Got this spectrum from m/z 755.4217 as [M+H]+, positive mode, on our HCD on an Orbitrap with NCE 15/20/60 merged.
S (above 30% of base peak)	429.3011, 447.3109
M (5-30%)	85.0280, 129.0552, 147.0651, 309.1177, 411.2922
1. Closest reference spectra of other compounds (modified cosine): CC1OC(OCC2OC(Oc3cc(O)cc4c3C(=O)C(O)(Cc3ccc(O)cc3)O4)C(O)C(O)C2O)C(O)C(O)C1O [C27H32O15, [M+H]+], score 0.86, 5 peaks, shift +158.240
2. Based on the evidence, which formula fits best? C39H62O14
3. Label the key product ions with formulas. 447.3109 C27H43O5+, 429.3011 C27H41O4+, 309.1177 C12H21O9+, 129.0552 C6H9O3+, 85.0280 C4H5O2+
4. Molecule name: 25(R)-3
5. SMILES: CC1CCC2(OC1)OC1CC3C4CC(=O)C5CC(OC6OC(CO)C(O)C(O)C6OC6OC(C)C(O)C(O)C6O)CCC5(C)C4CCC3(C)C1(O)C2C
